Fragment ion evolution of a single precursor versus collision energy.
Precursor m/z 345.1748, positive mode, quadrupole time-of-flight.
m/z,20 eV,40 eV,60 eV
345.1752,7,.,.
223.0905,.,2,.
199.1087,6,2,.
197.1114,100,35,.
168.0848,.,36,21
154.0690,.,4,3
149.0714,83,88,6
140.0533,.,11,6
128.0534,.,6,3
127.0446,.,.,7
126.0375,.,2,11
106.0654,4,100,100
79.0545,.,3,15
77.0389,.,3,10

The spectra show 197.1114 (C10H17N2S+) as the strongest signal at low energy, with 106.0654 (C7H8N+) taking its place at high energy.
Q: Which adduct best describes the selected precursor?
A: [M+H]+
Q: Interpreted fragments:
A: 197.1114 C10H17N2S+; 168.0848 C9H14NS+; 149.0714 C8H9N2O+; 140.0533 C7H10NS+; 126.0375 C6H8NS+; 106.0654 C7H8N+; 77.0389 C6H5+
Q: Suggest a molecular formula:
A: C18H24N4OS
Q: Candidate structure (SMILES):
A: CCc1csc(C2CCCN(C(=O)NCc3ncccc3C)C2)n1
